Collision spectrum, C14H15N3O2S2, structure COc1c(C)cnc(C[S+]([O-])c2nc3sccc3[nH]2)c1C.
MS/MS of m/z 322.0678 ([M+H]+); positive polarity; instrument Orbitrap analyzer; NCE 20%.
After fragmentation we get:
136.0757 [8](C8H10NO+) 151.0991 [100](C9H13NO+) 154.9731 [2](C5H3N2S2+) 168.1020 [46] 180.0479 [3](C9H10NOS+) 198.0584 [45](C9H12NO2S+)
